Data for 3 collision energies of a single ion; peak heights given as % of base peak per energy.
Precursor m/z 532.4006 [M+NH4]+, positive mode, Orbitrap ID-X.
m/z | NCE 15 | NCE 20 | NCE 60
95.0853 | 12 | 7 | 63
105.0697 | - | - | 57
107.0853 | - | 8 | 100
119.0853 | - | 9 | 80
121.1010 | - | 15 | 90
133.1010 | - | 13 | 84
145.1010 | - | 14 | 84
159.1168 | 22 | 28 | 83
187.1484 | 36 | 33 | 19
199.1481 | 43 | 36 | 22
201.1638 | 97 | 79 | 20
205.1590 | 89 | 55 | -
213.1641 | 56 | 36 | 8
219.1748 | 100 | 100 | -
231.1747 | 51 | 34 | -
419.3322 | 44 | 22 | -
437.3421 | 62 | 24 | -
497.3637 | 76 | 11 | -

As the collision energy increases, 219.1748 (C15H23O+) gives way to 107.0853 (C8H11+) as the dominant ion.
Assign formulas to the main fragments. 497.3637 C32H49O4+, 437.3421 C30H45O2+, 419.3322 C30H43O+, 231.1747 C16H23O+, 219.1748 C15H23O+, 213.1641 C16H21+, 205.1590 C14H21O+, 201.1638 C15H21+. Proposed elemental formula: C32H50O5. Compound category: Lipids and lipid-like molecules > Prenol lipids > Triterpenoids. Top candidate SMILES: C1(C(C)CC(OC(C)=O)C2OC2(C)C)=C2CC(O)C3C4(C)CCC(=O)C(C)(C)C4CCC3(C)C2(C)CC1. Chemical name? Alisol B 23-acetate. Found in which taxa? Alisma plantago-aquatica, Alisma lanceolatum.
